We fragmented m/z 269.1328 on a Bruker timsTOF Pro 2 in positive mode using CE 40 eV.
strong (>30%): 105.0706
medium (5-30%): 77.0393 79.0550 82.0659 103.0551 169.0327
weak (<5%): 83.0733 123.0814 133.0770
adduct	[M+H]+
neutral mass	268.1245
precursor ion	C13H21N2O2S+
fragments	169.0327 C8H9O2S+, 105.0706 C8H9+, 103.0551 C8H7+, 82.0659 C5H8N+, 77.0393 C6H5+
diagnostic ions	77.0393 = phenyl
formula	C13H20N2O2S
rdbe	5
groups	primary amine, sulfonamide, benzene ring, pyrrolidine
smiles	Cc1ccc(S(=O)(=O)N2CCC(CN)C2)cc1C
